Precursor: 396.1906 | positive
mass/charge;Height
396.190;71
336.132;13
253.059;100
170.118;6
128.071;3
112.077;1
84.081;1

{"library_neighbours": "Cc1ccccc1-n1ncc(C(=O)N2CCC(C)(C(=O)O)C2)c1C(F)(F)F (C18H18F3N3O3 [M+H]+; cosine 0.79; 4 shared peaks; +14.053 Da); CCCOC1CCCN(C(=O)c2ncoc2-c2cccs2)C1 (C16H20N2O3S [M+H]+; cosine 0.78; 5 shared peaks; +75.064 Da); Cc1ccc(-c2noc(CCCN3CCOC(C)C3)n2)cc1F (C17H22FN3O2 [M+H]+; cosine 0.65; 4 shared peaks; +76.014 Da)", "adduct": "[M+H]+", "formula": "C20H24F3N3O2", "fragments": "336.132 C17H17F3N3O+; 253.059 C12H8F3N2O+; 170.118 C9H16NO2+; 128.071 C6H10NO2+", "rdbe": "9", "smiles": "CCCOC1CCCN(C(=O)c2cnn(-c3cccc(C(F)(F)F)c3)c2C)C1", "name": "1-{5-methyl-1-[3-(trifluoromethyl)phenyl]-1H-pyrazole-4-carbonyl}-3-propoxypiperidine", "instrument": "Bruker timsTOF Pro 2", "collision_energy": "20 eV", "ccs": "195.8"}
